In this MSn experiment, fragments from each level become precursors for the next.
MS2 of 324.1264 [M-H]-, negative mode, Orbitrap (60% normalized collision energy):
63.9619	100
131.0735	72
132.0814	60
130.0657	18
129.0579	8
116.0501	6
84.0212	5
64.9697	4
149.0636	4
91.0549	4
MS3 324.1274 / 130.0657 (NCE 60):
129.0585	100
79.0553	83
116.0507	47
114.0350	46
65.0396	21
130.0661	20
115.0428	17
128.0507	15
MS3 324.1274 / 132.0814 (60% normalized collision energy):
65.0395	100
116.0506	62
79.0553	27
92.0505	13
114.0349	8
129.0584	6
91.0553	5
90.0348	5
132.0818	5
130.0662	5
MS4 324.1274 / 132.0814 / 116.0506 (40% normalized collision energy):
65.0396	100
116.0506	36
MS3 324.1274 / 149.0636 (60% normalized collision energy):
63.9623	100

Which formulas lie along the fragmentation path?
C16H22NO4S-, minus C7H14O4S gives C9H8N-
C16H22NO4S-, minus C7H12O4S gives C9H10N-, minus CH4 gives C8H6N-
C16H22NO4S-, minus C10H9NO2 gives C6H13O2S-
Question: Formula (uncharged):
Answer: C16H23NO4S
Question: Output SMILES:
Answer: CC(C)(C)CCS(=O)(=O)Nc1ccc(C2CC2C(=O)O)cc1
